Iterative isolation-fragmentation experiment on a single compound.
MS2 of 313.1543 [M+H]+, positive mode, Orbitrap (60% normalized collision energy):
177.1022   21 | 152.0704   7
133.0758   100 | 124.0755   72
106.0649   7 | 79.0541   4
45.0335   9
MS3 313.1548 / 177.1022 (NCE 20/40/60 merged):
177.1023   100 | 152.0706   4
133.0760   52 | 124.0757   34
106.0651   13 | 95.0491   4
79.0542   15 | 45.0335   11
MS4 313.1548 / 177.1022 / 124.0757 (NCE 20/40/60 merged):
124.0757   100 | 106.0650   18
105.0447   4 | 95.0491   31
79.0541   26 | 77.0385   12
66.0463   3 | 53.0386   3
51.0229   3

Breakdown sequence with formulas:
C18H21N2O3+, minus C8H8O2 gives C10H13N2O+, minus C3H3N gives C7H10NO+
1. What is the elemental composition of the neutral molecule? C18H20N2O3
2. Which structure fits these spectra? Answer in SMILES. COc1ccc2c(c1)OCCN(C(=O)c1ncc(C)cc1C)C2
